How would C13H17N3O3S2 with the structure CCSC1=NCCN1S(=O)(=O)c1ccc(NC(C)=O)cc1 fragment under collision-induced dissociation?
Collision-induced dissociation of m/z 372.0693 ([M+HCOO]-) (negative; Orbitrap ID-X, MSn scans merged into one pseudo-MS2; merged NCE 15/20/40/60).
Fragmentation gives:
41.998 16 CNO-
78.035 4
91.042 6 C6H5N-
92.050 16 C6H6N-
94.029 2
106.029 3
118.029 6 C7H4NO-
122.024 6
133.053 100 C8H7NO-
134.024 26
149.047 49
197.014 36 C8H7NO3S-
198.022 3 C8H8NO3S-
326.062 49 C13H16N3O3S2-
